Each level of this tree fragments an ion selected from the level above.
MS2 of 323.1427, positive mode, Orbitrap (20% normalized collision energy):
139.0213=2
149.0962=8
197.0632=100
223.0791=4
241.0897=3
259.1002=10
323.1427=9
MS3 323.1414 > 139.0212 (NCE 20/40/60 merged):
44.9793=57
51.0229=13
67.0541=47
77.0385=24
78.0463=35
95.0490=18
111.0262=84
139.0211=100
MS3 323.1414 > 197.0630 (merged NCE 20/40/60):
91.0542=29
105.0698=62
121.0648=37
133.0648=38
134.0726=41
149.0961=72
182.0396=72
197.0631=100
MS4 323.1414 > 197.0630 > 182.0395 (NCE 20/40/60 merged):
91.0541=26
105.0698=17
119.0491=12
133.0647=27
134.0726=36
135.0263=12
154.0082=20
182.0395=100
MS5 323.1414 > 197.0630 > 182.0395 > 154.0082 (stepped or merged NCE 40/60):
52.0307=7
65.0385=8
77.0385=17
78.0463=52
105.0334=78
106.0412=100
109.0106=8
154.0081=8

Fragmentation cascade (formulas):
C16H23N2O3S+ -(C9H16N2O2)-> C7H7OS+
C16H23N2O3S+ -(C6H10N2O)-> C10H13O2S+ -(CH3)-> C9H10O2S+ -(C2H4)-> C7H6O2S+
Which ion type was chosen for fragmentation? [M+H]+
Write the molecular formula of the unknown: C16H22N2O3S
Translate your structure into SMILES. CCOc1ccc(C(C)(C)C)cc1S(=O)(=O)n1ccc(C)n1
